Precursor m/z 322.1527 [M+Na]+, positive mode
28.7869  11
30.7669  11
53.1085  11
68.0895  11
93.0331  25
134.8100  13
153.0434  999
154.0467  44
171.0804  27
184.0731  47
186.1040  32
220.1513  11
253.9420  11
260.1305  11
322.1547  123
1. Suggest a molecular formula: C17H21N3O2
2. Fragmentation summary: 186.1040 C11H12N3+, 153.0434 C8H6N2Na+
3. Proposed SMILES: CC(C)(NC(=O)c1nccc2cccnc12)C1CCCCO1
4. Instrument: Bruker timsTOF Pro 2
5. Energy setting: 40 eV
6. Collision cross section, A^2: 180.6
